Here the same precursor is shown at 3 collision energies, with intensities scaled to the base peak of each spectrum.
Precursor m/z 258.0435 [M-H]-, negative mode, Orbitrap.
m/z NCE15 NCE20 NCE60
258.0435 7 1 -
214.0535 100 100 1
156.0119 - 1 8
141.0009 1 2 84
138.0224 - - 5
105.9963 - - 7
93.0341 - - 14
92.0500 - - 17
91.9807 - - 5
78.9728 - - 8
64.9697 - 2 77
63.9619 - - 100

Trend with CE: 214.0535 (C9H12NO3S-) dominant early, 63.9619 (O2S-) dominant late.
fragments	214.0535 C9H12NO3S-; 141.0009 C6H5O2S-; 93.0341 C6H5O-; 64.9697 HO2S-; 63.9619 O2S-
formula	C10H13NO5S
smiles	COCCNS(=O)(=O)c1ccccc1C(=O)O
